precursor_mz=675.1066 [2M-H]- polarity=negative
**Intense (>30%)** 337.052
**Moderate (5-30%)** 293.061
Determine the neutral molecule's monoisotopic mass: 338.0573
Proposed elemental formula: C14H14N2O6S
Elemental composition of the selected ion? C28H27N4O12S2-
Which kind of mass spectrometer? Bruker timsTOF Pro 2
Energy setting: 20 eV
Collision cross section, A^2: 230.7
